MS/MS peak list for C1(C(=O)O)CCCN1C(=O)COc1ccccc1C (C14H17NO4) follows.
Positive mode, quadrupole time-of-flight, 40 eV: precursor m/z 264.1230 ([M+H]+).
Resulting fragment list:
mz,intensity
91.0553,999
121.0657,391
93.0705,88
112.0772,72
100.0764,60
70.0668,41
83.0740,39
77.0398,36
128.0720,26
Collision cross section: 161.6
